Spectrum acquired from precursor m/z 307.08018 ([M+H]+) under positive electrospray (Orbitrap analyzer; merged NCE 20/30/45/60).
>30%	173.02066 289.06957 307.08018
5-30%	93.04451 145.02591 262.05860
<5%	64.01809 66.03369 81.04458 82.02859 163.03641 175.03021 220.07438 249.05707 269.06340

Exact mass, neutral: 306.0728. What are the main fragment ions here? 289.06957 C14H8F3N4+, 173.02066 C8H4F3O+, 145.02591 C7H4F3+. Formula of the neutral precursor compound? C14H9F3N4O. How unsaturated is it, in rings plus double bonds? 11. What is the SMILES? c1cc(NC(=O)c2cccc(C(F)(F)F)c2)c2nncn2c1. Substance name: N-{[1,2,4]TRIAZOLO[4,3-A]PYRIDIN-8-YL}-3-(TRIFLUOROMETHYL)BENZAMIDE.
